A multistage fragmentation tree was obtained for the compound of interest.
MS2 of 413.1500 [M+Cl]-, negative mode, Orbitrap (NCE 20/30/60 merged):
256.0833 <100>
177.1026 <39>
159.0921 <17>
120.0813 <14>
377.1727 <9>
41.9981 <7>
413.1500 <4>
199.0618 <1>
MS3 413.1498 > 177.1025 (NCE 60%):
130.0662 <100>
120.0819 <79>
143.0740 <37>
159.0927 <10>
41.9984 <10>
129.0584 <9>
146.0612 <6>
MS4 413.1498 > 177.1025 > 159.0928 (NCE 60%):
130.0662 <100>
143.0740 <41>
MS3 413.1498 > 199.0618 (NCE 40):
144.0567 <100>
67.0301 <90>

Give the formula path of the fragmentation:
C20H22ClN6O2- -(C10H9ClN4O)-> C10H13N2O- -(H2O)-> C10H11N2-
C20H22ClN6O2- -(C10H15ClN2O)-> C10H7N4O-
1. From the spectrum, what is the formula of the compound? C20H22N6O2
2. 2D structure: Cc1cccc(C)c1NC(=O)CNC(=O)NCc1ccnc(-n2ccnc2)c1
